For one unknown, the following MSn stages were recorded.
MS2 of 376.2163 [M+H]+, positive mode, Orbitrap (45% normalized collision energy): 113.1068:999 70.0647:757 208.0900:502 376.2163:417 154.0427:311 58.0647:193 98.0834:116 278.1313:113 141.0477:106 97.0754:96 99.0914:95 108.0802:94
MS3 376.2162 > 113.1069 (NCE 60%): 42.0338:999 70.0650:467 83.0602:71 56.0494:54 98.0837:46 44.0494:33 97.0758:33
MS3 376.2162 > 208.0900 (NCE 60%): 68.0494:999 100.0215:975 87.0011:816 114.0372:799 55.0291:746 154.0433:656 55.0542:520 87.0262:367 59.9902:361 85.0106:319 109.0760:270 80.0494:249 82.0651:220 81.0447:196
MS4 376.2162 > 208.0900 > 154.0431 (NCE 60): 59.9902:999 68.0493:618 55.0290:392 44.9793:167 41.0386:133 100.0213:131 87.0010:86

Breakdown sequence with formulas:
C19H30N5OS+ -(C13H17N3OS)-> C6H13N2+
C19H30N5OS+ -(C9H16N2O)-> C10H14N3S+ -(C4H6)-> C6H8N3S+
Formula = C19H29N5OS
Smiles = CN1CCN(CC#CCOC2CCN(c3nc(C4CC4)ns3)CC2)CC1
